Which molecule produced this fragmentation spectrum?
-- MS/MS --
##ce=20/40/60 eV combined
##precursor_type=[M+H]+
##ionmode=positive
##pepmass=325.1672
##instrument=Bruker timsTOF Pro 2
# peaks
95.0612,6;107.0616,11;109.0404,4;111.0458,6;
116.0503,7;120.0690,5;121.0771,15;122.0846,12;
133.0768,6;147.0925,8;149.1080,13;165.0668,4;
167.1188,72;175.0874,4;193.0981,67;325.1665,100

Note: [M+H]+ assumed; M = 325.1672 - 1.0073 = 324.1599 Da.
10 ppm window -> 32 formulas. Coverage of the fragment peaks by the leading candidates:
C15H21FN4O3 +0.5 ppm, 95%
C16H25N2O3P -1.1 ppm, 93%
C17H25ClN2O2 -1.6 ppm, 93%
C18H20N4O2 +4.0 ppm, 93%
Result: C18H20N4O2 (+4.0 ppm, RDBE 11). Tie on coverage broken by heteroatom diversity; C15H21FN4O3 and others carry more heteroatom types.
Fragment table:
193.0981 C10H13N2O2+, loss of C8H8N2
167.1188 C9H15N2O+, loss of C9H6N2O
149.1080 C9H13N2+, loss of C9H8N2O2
147.0925 C9H11N2+, loss of C9H10N2O2
122.0846 C7H10N2+, loss of C11H11N2O2
121.0771 C7H9N2+, loss of C11H12N2O2
116.0503 C8H6N+, loss of C10H15N3O2
111.0458 C6H7O2+, loss of C12H14N4
107.0616 C6H7N2+, loss of C12H14N2O2
Which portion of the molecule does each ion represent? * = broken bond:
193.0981 *C(=O)C1CCCOC1c1nccn1C
167.1188 *C1CCCOC1c1nccn1C
116.0503 *Cc1cccc(C#N)c1
111.0458 *C(=O)C1CCCOC1*
This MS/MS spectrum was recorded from Cn1ccnc1C1OCCCC1C(=O)NCc1cccc(C#N)c1, which has the formula C18H20N4O2.
